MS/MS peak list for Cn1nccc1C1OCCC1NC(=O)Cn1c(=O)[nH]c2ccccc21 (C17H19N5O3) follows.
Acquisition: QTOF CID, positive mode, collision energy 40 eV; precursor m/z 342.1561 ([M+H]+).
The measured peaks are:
{119.061:0.25 "C7H7N2+"; 123.092:0.05 "C7H11N2+"; 133.076:0.05 "C8H9N2+"; 138.103:0.08 "C7H12N3+"; 147.056:1.00 "C8H7N2O+"; 150.103:0.12 "C8H12N3+"; 168.113:0.12 "C8H14N3O+"; 191.106:0.05}
